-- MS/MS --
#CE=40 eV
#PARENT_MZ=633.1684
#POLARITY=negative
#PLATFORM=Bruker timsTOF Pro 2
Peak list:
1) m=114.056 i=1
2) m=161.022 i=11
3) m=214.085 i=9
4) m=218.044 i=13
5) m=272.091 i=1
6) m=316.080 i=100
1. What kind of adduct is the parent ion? [2M-H]-
2. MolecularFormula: C14H14F3NO4
3. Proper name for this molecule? 1-{2-[3-(trifluoromethyl)phenoxy]acetyl}pyrrolidine-3-carboxylic acid
4. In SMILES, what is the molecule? O=C(O)C1CCN(C(=O)COc2cccc(C(F)(F)F)c2)C1
